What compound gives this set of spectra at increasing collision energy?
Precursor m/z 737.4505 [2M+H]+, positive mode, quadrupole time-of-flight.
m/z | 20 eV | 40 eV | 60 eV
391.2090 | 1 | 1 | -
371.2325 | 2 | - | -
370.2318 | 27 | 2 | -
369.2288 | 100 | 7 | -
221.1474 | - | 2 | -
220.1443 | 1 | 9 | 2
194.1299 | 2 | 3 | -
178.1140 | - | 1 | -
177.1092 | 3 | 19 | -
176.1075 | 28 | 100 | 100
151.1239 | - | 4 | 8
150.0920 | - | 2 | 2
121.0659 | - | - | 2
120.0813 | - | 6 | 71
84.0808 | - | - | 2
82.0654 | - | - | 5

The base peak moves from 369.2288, C21H29N4O2+, at the lowest energy to 176.1075, C11H14NO+, at the highest.
1. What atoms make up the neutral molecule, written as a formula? C21H28N4O2
2. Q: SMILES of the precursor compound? CCC(=O)Nc1ccc(C(C)NC(=O)N2CCC(n3cccc3)CC2)cc1
